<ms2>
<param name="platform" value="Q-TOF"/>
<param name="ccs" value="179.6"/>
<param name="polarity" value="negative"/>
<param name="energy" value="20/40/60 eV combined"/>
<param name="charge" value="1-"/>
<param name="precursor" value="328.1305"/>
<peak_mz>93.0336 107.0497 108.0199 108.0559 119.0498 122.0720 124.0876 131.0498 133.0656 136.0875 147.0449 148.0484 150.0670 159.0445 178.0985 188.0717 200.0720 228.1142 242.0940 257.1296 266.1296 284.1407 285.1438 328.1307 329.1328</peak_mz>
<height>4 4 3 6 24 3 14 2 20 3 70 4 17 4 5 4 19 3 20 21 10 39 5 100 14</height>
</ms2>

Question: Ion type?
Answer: [M-H]-
Question: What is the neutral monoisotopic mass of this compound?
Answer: 329.1376
Question: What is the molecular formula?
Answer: C17H19N3O4
Question: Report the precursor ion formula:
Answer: C17H18N3O4-
Question: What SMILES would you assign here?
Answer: n1(C(C)(C)C(=O)O)cc(NC(=O)C2COc3ccccc3C2)cn1
